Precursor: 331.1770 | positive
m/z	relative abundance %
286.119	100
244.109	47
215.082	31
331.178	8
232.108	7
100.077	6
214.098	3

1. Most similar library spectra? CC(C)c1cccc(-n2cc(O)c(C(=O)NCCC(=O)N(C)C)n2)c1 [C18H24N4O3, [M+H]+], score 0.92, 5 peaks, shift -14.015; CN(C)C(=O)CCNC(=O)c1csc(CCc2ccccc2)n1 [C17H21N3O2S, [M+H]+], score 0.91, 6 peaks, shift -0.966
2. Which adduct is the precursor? [M+H]+
3. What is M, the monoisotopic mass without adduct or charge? 330.1692
4. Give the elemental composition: C17H22N4O3
5. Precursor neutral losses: C2H7N (dimethylamine or ethylamine) to 286.119
6. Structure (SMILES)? COc1ccc(C)cc1-n1ccc(C(=O)NCCC(=O)N(C)C)n1
7. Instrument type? Bruker timsTOF Pro 2
8. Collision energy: 20 eV
9. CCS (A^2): 187.0
